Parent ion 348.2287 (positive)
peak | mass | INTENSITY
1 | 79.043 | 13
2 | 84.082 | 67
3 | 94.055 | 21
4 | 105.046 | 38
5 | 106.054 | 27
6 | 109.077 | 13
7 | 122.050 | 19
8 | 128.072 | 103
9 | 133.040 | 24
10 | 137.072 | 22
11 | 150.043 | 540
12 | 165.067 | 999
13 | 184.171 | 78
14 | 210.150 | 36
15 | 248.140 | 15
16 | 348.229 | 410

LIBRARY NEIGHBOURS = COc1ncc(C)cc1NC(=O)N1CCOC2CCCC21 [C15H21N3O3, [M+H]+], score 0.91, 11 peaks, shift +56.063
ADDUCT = [M+H]+
FORMULA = C19H29N3O3
SMILES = COc1ncc(C)cc1NC(=O)N1CCC(OCC2CCCC2)CC1
INSTRUMENT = Bruker timsTOF Pro 2
COLLISION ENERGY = 20/40/60 eV combined
CCS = 199.5
